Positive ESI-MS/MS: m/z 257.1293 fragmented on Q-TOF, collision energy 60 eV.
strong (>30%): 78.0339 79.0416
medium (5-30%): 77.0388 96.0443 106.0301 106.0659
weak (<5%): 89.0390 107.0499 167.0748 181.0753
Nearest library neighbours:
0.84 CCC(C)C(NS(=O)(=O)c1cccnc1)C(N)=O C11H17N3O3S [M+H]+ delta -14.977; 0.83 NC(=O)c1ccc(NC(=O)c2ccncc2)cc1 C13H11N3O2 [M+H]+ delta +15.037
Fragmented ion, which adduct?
[M+H]+
Candidate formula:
C15H16N2O2
Lost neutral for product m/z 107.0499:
C8H10N2O
Molecular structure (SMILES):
CCOCc1ccc(NC(=O)c2ccncc2)cc1
